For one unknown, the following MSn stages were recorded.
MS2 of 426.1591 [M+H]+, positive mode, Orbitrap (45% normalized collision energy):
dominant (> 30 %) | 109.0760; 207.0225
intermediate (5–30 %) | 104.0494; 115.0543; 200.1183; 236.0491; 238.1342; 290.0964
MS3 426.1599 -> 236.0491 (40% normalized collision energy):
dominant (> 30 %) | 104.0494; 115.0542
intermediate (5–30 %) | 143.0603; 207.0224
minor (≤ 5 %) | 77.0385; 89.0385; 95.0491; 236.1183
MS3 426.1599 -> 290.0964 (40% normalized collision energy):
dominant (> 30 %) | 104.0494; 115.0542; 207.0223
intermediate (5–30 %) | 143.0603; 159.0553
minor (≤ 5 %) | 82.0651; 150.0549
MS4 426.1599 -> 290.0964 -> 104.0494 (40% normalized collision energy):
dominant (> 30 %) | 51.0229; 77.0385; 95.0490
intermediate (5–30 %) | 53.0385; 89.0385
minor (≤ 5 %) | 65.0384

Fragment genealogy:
C21H24N5O3S+ -(C11H14N2O)-> C10H10N3O2S+
C21H24N5O3S+ -(C7H8N2O)-> C14H16N3O2S+
Question: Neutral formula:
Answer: C21H23N5O3S
Question: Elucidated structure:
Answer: Cc1ccc(NC(=O)C2CCCN(S(=O)(=O)c3cnn(-c4ccccc4)c3)C2)nc1
